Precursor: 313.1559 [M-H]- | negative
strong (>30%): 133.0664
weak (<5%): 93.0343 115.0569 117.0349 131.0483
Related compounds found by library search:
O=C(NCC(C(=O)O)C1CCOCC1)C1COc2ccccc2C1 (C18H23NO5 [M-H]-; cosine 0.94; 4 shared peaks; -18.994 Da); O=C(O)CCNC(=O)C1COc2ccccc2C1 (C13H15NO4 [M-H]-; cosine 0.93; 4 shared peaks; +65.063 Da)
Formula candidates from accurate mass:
C18H22N2O3 (+0.4 ppm), C17H27ClO3 (-5.4 ppm), C18H25ClF2 (+6.0 ppm), C13H28FO5P (-8.5 ppm), C13H28F2N2S2 (-9.6 ppm); 36 CHNOPSFCl formulas within 10 ppm
Predicted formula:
C18H22N2O3
Ring/double-bond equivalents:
9
Candidate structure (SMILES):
Cc1c(C(C)NC(=O)NC2C=CC(CO)C2)oc2ccccc12
Instrument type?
Bruker timsTOF Pro 2
Collision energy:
60 eV
CCS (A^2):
182.0
